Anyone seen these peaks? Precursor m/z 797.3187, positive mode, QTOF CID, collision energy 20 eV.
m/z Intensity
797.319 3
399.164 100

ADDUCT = [2M+H]+
FORMULA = C21H20F2N4O2
